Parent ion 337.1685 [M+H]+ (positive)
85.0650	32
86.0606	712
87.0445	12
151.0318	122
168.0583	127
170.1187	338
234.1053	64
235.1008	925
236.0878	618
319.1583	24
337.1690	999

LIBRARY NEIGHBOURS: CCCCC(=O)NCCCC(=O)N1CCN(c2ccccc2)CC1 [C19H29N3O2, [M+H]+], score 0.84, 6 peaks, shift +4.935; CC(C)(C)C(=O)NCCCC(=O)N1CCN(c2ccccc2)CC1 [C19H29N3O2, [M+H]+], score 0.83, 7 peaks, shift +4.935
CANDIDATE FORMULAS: C18H25ClN2O2 (+2.3 ppm), C11H22ClFN8O (+6.9 ppm), C13H23ClF2N6 (-8.5 ppm); 45 CHNOPSFCl formulas within 10 ppm
FORMULA: C18H25ClN2O2
GROUPS: amide, benzene ring, aryl chloride
SMILES: CC(C)(C)C(=O)NCCCC(=O)NC1CC1c1ccccc1Cl
INSTRUMENT: Bruker timsTOF Pro 2
COLLISION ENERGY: 20 eV
CCS: 188.8
